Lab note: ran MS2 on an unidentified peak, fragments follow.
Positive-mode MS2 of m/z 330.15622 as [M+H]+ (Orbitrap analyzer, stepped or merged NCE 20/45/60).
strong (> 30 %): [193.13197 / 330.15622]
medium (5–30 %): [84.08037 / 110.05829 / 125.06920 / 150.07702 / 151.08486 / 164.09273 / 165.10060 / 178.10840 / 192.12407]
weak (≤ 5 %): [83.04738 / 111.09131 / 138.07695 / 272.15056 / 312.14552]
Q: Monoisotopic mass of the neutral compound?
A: 329.1488
Q: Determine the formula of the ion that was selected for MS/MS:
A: C16H20N5O3+
Q: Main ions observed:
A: 193.13197 C9H15N5+, 165.10060 C7H11N5+, 164.09273 C7H10N5+, 150.07702 C6H8N5+, 84.08037 C5H10N+
Q: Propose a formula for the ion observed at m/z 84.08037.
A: C5H10N+
Q: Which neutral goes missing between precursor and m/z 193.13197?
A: C7H5O3
Q: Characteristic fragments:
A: 84.08037 = tetrahydropyridinium (piperidine type)
Q: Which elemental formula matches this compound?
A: C16H19N5O3
Q: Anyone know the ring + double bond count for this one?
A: 10
Q: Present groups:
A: aniline nitrogen, benzene ring, piperidine
Q: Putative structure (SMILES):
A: Nc1nc(COc2ccc3c(c2)OCO3)nc(N2CCCCC2)n1
